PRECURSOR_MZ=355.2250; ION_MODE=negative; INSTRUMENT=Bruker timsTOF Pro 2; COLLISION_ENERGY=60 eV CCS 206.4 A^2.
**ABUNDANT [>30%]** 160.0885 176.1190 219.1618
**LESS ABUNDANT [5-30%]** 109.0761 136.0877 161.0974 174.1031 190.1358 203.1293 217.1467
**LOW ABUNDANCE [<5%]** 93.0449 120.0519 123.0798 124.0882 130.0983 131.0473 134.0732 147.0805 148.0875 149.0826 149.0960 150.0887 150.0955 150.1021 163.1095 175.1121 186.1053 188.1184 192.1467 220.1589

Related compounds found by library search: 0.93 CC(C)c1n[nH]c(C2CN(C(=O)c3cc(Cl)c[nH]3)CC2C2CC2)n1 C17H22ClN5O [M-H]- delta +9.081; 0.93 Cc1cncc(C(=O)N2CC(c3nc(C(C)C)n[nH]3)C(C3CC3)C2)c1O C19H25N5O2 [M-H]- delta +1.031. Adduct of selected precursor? [M-H]-. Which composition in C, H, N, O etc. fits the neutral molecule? C19H28N6O. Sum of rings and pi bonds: 9. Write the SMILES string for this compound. C1(c2nc(C(C)C)n[nH]2)CN(C(=O)c2cc(C(C)C)[nH]n2)CC1C1CC1.
